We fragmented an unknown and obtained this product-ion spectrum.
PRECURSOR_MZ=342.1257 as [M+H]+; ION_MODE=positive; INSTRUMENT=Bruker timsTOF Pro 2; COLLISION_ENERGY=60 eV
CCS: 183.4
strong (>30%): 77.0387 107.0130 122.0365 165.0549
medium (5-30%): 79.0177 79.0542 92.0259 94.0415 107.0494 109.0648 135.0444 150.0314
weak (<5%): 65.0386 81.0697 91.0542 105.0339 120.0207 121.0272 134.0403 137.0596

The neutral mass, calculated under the [M+H]+ assumption, is 342.1257 - 1.0073 = 341.1184 Da.
Taking C18H16FN3O3 from the 64 candidates at 10 ppm (+2.5 ppm error, RDBE 12).
Given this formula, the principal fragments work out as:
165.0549 C9H9O3+, loss of C9H8FN3
135.0444 C8H7O2+, loss of C10H10FN3O; methylenedioxybenzyl or methoxybenzoyl
109.0648 C7H9O+, loss of C11H8FN3O2
107.0494 C7H7O+, loss of C11H10FN3O2
105.0339 C7H5O+, loss of C11H12FN3O2; benzoyl
79.0542 C6H7+, loss of C12H10FN3O3
77.0387 C6H5+, loss of C12H12FN3O3; phenyl
Identified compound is N-[1-(2-fluorophenyl)-1H-pyrazol-4-yl]-2,4-dimethoxybenzamide; C18H16FN3O3; c1cccc(-n2cc(NC(=O)c3ccc(OC)cc3OC)cn2)c1F
